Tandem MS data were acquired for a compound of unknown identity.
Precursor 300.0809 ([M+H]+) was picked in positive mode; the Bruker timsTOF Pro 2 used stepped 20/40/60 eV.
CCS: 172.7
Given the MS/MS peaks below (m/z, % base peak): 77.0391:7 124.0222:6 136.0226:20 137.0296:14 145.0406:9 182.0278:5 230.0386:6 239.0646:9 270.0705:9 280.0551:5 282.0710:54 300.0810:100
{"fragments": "282.0710 C15H12N3OS+, 137.0296 C7H7NS+, 136.0226 C7H6NS+", "diagnostic_ions": "77.0391 = phenyl", "formula": "C15H13N3O2S", "groups": "benzene ring; thiazole", "smiles": "c1ccc(-c2noc(-c3cnc(C4CCCO4)s3)n2)cc1"}
